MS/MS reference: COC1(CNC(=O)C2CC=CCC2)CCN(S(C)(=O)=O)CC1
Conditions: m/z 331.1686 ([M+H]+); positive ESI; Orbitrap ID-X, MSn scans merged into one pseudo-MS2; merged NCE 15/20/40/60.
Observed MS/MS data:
strong (>30%): 81.0696 [C6H9+] 174.0583 [C7H12NO2S+] 191.0848 [C7H15N2O2S+] 299.1424 [C14H23N2O3S+]
medium (5-30%): 70.0650 [C4H8N+] 79.0540 [C6H7+] 84.0806 [C5H10N+] 94.0649 [C6H8N+] 95.0728 [C6H9N+] 96.0806 [C6H10N+] 109.0647 [C7H9O+]
weak (<5%): 192.1382 [C12H18NO+]
